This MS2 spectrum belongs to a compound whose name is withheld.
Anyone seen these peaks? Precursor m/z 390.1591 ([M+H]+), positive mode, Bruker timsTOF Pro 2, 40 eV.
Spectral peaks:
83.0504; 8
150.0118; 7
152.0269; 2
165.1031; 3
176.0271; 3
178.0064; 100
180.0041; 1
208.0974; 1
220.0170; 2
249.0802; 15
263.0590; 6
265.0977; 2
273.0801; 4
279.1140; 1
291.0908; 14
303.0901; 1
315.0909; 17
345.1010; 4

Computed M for [M+H]+: 390.1591 - 1.0073 = 389.1518
Entry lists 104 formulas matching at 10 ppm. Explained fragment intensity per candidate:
C18H23N5O3S -0.9 ppm, 100%
C12H24N9O2PS +1.8 ppm, 100%
C15H21F2N5O5 +1.9 ppm, 100%
C20H24ClN3O3 +3.1 ppm, 98%
C19H24N3O4P +3.5 ppm, 100%
C20H24ClN3O3 and C18H23N5O3S tie on the fragments. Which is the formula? C20H24ClN3O3 (+3.1 ppm, RDBE 10).
Fragment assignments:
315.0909 C17H16ClN2O2+, loss of C3H9NO
291.0908 C15H16ClN2O2+, loss of C5H9NO
263.0590 C13H12ClN2O2+, loss of C7H13NO
249.0802 C13H14ClN2O+, loss of C7H11NO2
178.0064 C9H5ClNO+, loss of C11H20N2O2
150.0118 C8H5ClN+, loss of C12H20N2O3
83.0504 C5H7O+, loss of C15H18ClN3O2
Solution: 9-[3-(2-chlorophenyl)-5-methyl-1,2-oxazole-4-carbonyl]-6-ethyl-2-oxa-6,9-diazaspiro[4.5]decane (C20H24ClN3O3), SMILES CCN1CCN(C(=O)c2c(-c3ccccc3Cl)noc2C)CC12CCOC2.
